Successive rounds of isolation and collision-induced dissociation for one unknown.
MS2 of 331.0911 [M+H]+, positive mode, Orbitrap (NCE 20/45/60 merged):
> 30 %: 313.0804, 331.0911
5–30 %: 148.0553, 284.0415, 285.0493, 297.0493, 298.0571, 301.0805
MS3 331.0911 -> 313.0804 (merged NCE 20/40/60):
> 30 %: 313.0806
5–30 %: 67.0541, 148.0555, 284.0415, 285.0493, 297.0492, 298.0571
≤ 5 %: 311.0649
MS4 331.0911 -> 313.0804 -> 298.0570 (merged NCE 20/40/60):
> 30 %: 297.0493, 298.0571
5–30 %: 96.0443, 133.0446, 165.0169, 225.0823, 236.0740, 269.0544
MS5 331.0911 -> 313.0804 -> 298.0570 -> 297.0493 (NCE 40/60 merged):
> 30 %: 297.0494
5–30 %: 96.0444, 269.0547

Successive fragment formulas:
C17H16FN2O2S+ -(H2O)-> C17H14FN2OS+ -(CH3)-> C16H11FN2OS+ -(H)-> C16H10FN2OS+
Molecular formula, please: C17H15FN2O2S. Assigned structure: O=c1[nH]c(C2CCOCC2)nc2cc(-c3ccc(F)cc3)sc12.
